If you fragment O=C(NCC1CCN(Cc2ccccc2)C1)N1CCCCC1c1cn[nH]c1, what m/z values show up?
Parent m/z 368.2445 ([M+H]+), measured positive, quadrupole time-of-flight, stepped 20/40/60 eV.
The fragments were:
small: m/z 191.1551 [C12H19N2+], 135.0924 [C8H11N2+], 125.0719 [C6H9N2O+], 107.0611 [C6H7N2+], 133.0767 [C8H9N2+]
medium: m/z 178.0983 [C9H12N3O+], 152.1192 [C8H14N3+], 81.0460 [C4H5N2+]
large: m/z 217.1345 [C13H17N2O+], 91.0554 [C7H7+], 368.2449 [C21H30N5O+]
